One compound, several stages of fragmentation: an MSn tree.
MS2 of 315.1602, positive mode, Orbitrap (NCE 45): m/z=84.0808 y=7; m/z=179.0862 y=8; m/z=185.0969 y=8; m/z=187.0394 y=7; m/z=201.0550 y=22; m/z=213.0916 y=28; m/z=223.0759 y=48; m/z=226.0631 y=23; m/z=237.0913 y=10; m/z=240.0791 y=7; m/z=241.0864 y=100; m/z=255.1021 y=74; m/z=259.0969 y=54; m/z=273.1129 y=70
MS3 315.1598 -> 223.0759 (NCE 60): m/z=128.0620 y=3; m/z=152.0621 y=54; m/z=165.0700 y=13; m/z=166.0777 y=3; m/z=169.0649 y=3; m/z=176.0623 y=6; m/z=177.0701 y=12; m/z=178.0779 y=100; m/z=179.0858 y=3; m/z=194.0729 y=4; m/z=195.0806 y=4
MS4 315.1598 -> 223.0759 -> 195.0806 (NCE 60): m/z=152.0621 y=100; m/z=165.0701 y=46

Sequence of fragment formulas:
C19H23O4+ -(C4H12O2)-> C15H11O2+ -(CO)-> C14H11O+
1. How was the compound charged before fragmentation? [M+H]+
2. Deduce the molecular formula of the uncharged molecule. C19H22O4
3. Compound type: Phenylpropanoids and polyketides > Coumarins and derivatives > Furanocoumarins
4. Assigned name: Rutamarin alcohol
5. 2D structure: C=CC(C)(C)c1cc2cc3c(cc2oc1=O)OC(C(C)(C)O)C3
6. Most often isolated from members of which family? Rutaceae
